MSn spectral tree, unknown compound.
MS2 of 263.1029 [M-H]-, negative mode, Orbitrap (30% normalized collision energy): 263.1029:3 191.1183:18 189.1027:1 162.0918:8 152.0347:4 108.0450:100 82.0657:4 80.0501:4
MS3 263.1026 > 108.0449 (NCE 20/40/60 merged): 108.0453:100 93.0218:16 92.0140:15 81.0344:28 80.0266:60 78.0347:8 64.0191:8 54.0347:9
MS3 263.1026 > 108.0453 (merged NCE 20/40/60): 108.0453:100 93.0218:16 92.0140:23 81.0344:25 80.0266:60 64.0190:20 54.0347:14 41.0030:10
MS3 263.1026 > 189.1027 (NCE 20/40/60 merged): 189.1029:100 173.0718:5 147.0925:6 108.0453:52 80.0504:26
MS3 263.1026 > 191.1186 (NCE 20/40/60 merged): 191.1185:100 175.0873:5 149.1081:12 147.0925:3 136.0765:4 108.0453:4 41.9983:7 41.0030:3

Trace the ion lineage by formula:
C13H15N2O4- -(C7H9NO3)-> C6H6NO-
C13H15N2O4- -(C7H9NO3)-> C6H6NO-
C13H15N2O4- -(C2H2O3)-> C11H13N2O-
C13H15N2O4- -(C2O3)-> C11H15N2O-
1. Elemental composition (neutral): C13H16N2O4
2. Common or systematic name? 1-(1-methyl-2-oxo-1,2-dihydropyridine-4-carbonyl)piperidine-2-carboxylic acid
3. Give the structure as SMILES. Cn1ccc(C(=O)N2CCCCC2C(=O)O)cc1=O
